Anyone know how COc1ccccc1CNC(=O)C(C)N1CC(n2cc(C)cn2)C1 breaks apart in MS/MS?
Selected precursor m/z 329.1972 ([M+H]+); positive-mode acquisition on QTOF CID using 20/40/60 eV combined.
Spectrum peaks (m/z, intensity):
over 30% | 82.065	91.054	121.065	164.119	329.198
5 to 30% | 93.070	139.087	182.129	247.145
up to 5% | 65.039	77.039	94.068	95.061	122.083	123.092	208.132
CCS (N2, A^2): 184.8
